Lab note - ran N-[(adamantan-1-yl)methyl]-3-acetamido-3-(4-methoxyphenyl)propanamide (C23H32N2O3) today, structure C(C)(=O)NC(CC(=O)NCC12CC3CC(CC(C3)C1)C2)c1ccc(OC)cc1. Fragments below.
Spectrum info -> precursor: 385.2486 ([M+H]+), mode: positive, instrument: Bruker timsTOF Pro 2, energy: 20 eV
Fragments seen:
135.0814 (100) = C9H11O+
149.1333 (7) = C11H17+
164.1444 (4) = C11H18N+
166.1600 (2) = C11H20N+
220.0974 (3) = C12H14NO3+
326.2122 (17) = C21H28NO2+
385.2494 (22) = C23H33N2O3+
